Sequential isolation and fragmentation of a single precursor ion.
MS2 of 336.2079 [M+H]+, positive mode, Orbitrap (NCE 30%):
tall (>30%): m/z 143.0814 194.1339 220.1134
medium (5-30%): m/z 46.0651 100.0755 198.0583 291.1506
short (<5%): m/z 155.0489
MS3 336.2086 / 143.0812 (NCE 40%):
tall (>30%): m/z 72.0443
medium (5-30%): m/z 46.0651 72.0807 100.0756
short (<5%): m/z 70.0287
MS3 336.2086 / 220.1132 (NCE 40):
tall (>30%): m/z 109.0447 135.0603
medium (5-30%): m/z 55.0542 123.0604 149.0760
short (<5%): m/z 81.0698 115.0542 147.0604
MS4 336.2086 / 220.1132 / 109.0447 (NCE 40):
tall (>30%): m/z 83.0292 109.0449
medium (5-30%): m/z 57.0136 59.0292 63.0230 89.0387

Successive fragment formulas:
C18H27FN3O2+, minus C12H16FN gives C6H11N2O2+
C18H27FN3O2+, minus C5H12N2O gives C13H15FNO+, minus C6H9NO gives C7H6F+
Which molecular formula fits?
C18H26FN3O2
Structure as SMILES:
C1CN(C(=O)NCCC(=O)N(C)C)CCC1Cc1cccc(F)c1
